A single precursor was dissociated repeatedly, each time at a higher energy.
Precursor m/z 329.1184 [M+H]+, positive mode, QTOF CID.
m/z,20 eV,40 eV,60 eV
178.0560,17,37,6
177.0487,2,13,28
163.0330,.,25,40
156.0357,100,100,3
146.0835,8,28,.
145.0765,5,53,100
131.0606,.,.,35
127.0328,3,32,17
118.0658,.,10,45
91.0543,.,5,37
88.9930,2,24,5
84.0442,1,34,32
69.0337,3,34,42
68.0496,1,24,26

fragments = 127.0328 C5H7N2S+, 91.0543 C7H7+
formula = C15H16N6OS
smiles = c1(C)ccc(C)cc1-n1nnnc1SCc1nnc(C2CC2)o1
name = 5-{[(5-cyclopropyl-1,3,4-oxadiazol-2-yl)methyl]sulfanyl}-1-(2,5-dimethylphenyl)-1H-1,2,3,4-tetrazole
